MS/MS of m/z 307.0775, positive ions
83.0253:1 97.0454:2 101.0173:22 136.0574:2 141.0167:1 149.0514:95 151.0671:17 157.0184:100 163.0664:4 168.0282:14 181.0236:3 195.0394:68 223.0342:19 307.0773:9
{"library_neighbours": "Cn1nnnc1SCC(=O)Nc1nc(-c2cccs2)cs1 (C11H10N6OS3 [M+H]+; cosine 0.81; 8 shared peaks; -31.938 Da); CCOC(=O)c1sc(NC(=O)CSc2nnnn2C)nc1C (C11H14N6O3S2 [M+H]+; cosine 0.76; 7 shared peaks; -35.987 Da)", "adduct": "[M+H]+", "neutral_mass": "306.0699", "formula": "C12H11FN6OS", "fragments": "223.0342 C10H8FN2OS+; 195.0394 C9H8FN2S+; 163.0664 C9H8FN2+; 151.0671 C8H8FN2+; 149.0514 C8H6FN2+", "smiles": "c1(-c2noc(CSc3nnnn3C)n2)ccc(C)c(F)c1", "instrument": "Bruker timsTOF Pro 2", "collision_energy": "20 eV", "ccs": "167.3"}
